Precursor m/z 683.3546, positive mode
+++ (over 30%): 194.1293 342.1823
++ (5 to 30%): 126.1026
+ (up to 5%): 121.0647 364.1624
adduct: [2M+H]+
neutral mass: 341.1739
formula: C19H23N3O3
fragments: 342.1823 C19H24N3O3+; 194.1293 C10H16N3O+; 126.1026 C6H12N3+; 121.0647 C8H9O+
name: 1-[3-(5-cyclopropyl-1,2,4-oxadiazol-3-yl)piperidin-1-yl]-2-(3-hydroxy-4-methylphenyl)ethan-1-one
smiles: Cc1ccc(CC(=O)N2CCCC(c3noc(C4CC4)n3)C2)cc1O
instrument: Bruker timsTOF Pro 2
collision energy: 20/40/60 eV combined
ccs: 261.6
